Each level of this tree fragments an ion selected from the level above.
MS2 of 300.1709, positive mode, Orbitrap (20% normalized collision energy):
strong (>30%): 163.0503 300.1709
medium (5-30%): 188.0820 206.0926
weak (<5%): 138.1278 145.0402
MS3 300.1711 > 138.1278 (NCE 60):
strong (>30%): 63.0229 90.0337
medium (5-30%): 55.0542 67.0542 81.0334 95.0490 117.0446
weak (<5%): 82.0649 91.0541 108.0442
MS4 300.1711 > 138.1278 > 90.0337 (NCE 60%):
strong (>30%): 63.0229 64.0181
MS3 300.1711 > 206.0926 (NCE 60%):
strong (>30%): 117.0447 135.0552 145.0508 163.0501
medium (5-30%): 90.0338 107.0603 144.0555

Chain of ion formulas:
C17H22N3O2+ -(C8H6N2O2)-> C9H16N+ -(C3H12)-> C6H4N+
C17H22N3O2+ -(C7H10)-> C10H12N3O2+
Precursor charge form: [M+H]+. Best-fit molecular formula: C17H21N3O2. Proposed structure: O=C(c1cccc2[nH]cnc12)N1CCOCC2(CCCC2)C1.
